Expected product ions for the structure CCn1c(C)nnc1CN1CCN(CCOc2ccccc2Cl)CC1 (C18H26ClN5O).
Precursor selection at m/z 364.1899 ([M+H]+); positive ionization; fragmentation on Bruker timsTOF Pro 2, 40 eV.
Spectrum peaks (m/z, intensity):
(70.066,0.112)|(82.066,0.091)|(85.089,0.085)|(97.089,0.245)|(98.085,0.475)|(111.092,0.141)|(126.116,0.619)|(155.027,0.092)|(210.069,0.659)|(238.088,0.144)|(253.112,1.000)
